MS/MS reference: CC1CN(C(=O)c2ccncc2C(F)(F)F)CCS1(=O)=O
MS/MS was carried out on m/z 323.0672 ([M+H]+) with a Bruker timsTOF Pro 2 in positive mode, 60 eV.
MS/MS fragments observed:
mz,intensity,formula
148.037,999,C6H5F3N+
161.045,215,
147.030,174,
128.031,171,C6H4F2N+
162.053,98,
174.053,82,
101.020,64,
Ion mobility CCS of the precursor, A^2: 167.5
